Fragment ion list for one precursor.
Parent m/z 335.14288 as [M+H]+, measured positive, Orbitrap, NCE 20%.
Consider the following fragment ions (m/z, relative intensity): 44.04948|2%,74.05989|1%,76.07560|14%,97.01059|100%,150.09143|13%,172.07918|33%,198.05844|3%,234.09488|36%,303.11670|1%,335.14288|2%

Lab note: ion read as [M+H]+, so M = 335.14288 - 1.0073 = 334.1356 Da.
Q: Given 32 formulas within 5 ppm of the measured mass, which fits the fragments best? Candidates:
C17H22N2O3S +1.5 ppm, 100%
C12H23ClN6OS +4.0 ppm, 98%
C11H23N6O2PS +4.6 ppm, 99%
The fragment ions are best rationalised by C17H22N2O3S (delta +1.5 ppm, RDBE 8).
Explained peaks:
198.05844 C9H12NO2S+, loss of C8H11NO
172.07918 C8H14NOS+, loss of C9H9NO2
97.01059 C5H5S+, loss of C12H18N2O3
76.07560 C3H10NO+, loss of C14H13NO2S
Substructures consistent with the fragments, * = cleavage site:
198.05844 *C(=O)N(CCOC)Cc1ccsc1
172.07918 *N(CCOC)Cc1ccsc1
97.01059 *Cc1ccsc1
76.07560 *N(*)CCOC
Match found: C17H22N2O3S / CCOc1ccccc1NC(=O)N(CCOC)Cc1ccsc1
